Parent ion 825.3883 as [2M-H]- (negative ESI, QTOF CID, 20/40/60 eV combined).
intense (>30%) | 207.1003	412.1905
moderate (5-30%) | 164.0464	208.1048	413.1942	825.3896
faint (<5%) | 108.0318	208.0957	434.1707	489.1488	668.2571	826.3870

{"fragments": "412.1905 C20H23FN7O2-, 207.1003 C8H11N6O-, 164.0464 C7H6N3O2-", "formula": "C20H24FN7O2", "rdbe": "12", "groups": "urea, benzene ring, aryl fluoride", "smiles": "CC(C)C(NC(=O)NC1CCC(c2ccc(F)cc2)C1)c1nc(-c2nnc[nH]2)no1", "name": "3-[3-(4-fluorophenyl)cyclopentyl]-1-{2-methyl-1-[3-(4H-1,2,4-triazol-3-yl)-1,2,4-oxadiazol-5-yl]propyl}urea"}
